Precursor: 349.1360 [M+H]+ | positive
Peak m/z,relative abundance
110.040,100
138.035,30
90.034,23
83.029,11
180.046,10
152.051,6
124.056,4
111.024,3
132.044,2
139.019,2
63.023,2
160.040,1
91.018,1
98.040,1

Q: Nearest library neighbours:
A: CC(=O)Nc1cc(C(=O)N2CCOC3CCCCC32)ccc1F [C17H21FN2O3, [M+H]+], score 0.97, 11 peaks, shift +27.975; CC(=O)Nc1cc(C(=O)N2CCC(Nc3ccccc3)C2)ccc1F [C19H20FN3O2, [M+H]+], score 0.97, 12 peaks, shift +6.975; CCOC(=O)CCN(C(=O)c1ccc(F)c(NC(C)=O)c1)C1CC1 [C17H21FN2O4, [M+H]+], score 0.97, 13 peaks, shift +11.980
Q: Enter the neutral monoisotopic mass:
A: 348.1285
Q: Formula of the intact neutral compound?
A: C18H18F2N2O3
Q: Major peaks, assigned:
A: 180.046 C9H7FNO2+, 152.051 C8H7FNO+, 138.035 C7H5FNO+, 124.056 C7H7FN+, 110.040 C6H5FN+, 90.034 C6H4N+, 83.029 C5H4F+
Q: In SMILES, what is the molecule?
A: CC(=O)Nc1cc(C(=O)Nc2cc(F)ccc2OC(C)C)ccc1F
Q: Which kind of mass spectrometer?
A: Bruker timsTOF Pro 2
Q: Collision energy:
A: 60 eV
Q: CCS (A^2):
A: 180.9
